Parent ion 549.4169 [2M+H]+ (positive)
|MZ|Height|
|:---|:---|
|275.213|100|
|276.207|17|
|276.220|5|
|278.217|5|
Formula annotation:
C17H26N2O
Instrument:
Bruker timsTOF Pro 2
Energy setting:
20 eV
